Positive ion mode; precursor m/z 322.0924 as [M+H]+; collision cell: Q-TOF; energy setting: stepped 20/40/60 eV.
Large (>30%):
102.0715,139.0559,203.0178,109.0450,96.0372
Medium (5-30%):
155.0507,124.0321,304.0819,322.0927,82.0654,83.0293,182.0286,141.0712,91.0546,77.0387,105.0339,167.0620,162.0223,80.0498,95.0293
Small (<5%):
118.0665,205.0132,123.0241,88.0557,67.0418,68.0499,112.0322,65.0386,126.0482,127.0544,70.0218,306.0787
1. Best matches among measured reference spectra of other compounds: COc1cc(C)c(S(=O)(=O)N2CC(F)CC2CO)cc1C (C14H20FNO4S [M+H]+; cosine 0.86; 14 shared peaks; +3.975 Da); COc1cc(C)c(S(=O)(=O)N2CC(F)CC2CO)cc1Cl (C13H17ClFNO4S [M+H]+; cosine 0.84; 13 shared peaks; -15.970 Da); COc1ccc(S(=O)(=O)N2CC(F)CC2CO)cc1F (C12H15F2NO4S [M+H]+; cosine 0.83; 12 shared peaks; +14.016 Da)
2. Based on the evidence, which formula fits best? C13H17F2NO4S
3. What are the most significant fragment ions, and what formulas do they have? 304.0819 C13H16F2NO3S+, 203.0178 C8H8FO3S+, 124.0321 C7H5FO+, 109.0450 C7H6F+, 102.0715 C5H9FN+, 96.0372 C6H5F+, 83.0293 C5H4F+, 82.0654 C5H8N+
4. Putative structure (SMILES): COc1ccc(S(=O)(=O)N2CC(F)CC2CO)c(C)c1F
